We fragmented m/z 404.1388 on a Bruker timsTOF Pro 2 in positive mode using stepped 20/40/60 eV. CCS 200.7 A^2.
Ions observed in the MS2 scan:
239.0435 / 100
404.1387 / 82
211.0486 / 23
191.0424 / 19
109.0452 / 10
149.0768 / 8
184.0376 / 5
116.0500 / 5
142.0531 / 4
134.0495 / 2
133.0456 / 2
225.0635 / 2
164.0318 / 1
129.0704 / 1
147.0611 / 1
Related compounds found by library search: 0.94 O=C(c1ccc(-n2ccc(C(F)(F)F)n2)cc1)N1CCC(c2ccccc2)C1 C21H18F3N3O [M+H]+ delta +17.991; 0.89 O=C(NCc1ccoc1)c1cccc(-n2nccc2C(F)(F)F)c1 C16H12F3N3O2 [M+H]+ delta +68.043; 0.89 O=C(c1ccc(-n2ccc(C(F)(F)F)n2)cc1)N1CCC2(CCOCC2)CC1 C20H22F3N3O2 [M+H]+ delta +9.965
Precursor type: [M+H]+
Candidate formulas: C21H17F4N3O (+1.9 ppm), C14H28F2N3O2PS2 (-3.3 ppm), C10H19F6N5O5 (+6.2 ppm); 147 CHNOPSFCl formulas within 10 ppm
Chemical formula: C21H17F4N3O
Annotated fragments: 239.0435 C11H6F3N2O+; 116.0500 C8H6N+; 109.0452 C7H6F+
Which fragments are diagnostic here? 109.0452 = fluorobenzyl
Annotated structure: Fc1cccc(C2CCN(C(=O)c3ccc(-n4ccc(C(F)(F)F)n4)cc3)C2)c1
